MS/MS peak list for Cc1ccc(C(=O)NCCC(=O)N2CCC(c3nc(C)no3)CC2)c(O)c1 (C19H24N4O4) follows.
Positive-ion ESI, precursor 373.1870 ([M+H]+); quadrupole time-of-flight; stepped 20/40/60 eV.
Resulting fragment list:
107.050 (8), 135.045 (100), 164.072 (6), 168.114 (52), 206.082 (60), 222.124 (42), 239.151 (66), 373.187 (20)
CCS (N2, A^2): 196.0
